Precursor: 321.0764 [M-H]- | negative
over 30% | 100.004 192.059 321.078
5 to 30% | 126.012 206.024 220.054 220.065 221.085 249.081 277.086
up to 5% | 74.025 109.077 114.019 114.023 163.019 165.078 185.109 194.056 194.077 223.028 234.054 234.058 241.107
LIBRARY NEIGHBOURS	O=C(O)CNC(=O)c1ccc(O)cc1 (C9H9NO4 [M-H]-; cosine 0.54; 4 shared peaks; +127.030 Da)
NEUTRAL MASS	322.0833
FORMULA	C14H15ClN4O3
FRAGMENTS	277.086 C13H14ClN4O-; 220.065 C11H11ClN3-; 100.004 C3H2NO3-
GROUPS	carboxylic acid, amide, benzene ring, aryl chloride
NAME	2-{[1-(3-chlorophenyl)-5-propyl-1H-1,2,3-triazol-4-yl]formamido}acetic acid
SMILES	CCCc1c(C(=O)NCC(=O)O)nnn1-c1cccc(Cl)c1
INSTRUMENT	Bruker timsTOF Pro 2
COLLISION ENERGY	20 eV
CCS	174.4
